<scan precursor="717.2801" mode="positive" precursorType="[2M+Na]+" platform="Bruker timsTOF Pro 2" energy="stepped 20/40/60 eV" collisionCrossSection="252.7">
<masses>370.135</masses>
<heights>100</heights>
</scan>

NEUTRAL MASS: 347.1445
FORMULA: C18H19F2N3O2
PRECURSOR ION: C36H38F4N6NaO4+
